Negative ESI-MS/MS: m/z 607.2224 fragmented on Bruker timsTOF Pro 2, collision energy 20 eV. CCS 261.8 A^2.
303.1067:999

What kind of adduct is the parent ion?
[2M-H]-
If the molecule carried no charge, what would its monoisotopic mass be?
304.1147
Formula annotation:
C12H15F3N4O2
Annotation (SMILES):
Nc1nc(O)cc(C2CCN(C(=O)CCC(F)(F)F)C2)n1
